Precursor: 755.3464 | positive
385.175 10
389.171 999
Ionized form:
[2M+Na]+
Elemental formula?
C19H22N6O2
Assign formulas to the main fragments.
389.171 C19H22N6NaO2+
Calc. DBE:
12
Instrument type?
Bruker timsTOF Pro 2
CE:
stepped 20/40/60 eV
